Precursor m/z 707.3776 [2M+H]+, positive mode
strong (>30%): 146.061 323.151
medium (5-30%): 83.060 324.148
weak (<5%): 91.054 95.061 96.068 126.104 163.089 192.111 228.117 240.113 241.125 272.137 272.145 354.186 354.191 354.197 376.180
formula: C19H23N5O2
fragments: 323.151 C18H19N4O2+, 146.061 C9H8NO+, 83.060 C4H7N2+
smiles: c1cc(OC)c(C#N)cc1CNC1CCC(=O)N(C)C1c1nccn1C
name: 2-methoxy-5-({[(2R,3R)-1-methyl-2-(1-methyl-1H-imidazol-2-yl)-6-oxopiperidin-3-yl]amino}methyl)benzonitrile
instrument: Bruker timsTOF Pro 2
collision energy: 60 eV
ccs: 256.0
